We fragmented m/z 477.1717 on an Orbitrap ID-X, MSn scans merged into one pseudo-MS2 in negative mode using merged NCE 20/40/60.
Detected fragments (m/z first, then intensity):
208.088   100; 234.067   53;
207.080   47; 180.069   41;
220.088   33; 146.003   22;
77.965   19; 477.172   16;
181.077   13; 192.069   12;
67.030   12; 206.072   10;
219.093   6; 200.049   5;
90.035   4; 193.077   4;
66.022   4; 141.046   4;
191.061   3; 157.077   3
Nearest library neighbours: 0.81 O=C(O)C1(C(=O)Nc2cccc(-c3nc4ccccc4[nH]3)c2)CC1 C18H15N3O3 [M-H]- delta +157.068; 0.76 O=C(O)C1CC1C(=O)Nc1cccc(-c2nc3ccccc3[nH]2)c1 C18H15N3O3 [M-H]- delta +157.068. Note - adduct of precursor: [M-H]-. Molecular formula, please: C24H26N6O3S. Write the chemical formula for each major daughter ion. 234.067 C14H8N3O-; 220.088 C14H10N3-; 208.088 C13H10N3-; 146.003 C3H4N3O2S-; 77.965 NO2S-. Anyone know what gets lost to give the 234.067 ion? C10H17N3O2S. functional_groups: amide, sulfonamide, benzene ring, piperidine, imidazole. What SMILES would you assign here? CCn1cnc(S(=O)(=O)N2CCCC(C(=O)Nc3ccc(-c4nc5ccccc5[nH]4)cc3)C2)c1. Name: N-[4-(1H-1,3-BENZODIAZOL-2-YL)PHENYL]-1-[(1-ETHYL-1H-IMIDAZOL-4-YL)SULFONYL]PIPERIDINE-3-CARBOXAMIDE.
